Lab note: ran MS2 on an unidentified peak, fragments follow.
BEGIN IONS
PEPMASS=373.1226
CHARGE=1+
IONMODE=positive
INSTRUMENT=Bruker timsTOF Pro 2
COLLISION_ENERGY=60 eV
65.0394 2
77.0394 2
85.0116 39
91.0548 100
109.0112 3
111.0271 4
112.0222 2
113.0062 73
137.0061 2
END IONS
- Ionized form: [M+H]+
- Neutral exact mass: 372.1144
- Which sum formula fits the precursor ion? C19H21N2O4S+
- Fragmentation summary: 111.0271 C6H7S+; 109.0112 C6H5S+; 91.0548 C7H7+; 85.0116 C4H5S+
- Annotation, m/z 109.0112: C6H5S+
- Product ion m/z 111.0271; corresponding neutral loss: C13H14N2O4
- What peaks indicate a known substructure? 91.0548 = benzyl/tropylium, 77.0394 = phenyl
- Give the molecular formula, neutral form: C19H20N2O4S
- RDBE: 11
- What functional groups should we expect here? carboxylic acid; amide; lactam; benzene ring; thiophene
- Translate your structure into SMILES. O=C(O)CC(NC(=O)C1CC(=O)N(Cc2ccccc2)C1)c1cccs1
